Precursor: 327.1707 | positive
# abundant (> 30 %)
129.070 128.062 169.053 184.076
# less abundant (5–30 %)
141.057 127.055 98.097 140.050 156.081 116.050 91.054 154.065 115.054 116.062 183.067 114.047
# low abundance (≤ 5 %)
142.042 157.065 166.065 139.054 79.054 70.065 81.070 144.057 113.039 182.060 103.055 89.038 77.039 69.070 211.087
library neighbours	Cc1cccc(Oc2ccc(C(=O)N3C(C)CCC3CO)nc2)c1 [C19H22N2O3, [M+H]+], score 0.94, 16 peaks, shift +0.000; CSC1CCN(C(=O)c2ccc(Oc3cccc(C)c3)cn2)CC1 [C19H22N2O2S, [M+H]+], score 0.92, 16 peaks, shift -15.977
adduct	[M+H]+
neutral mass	326.1630
formula	C19H22N2O3
groups	amide, alcohol, benzene ring, pyridine, piperidine
smiles	Cc1cccc(Oc2ccc(C(=O)N3CCCCC3CO)nc2)c1
name	{1-[5-(3-methylphenoxy)pyridine-2-carbonyl]piperidin-2-yl}methanol
instrument	Bruker timsTOF Pro 2
collision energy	60 eV
ccs	184.1
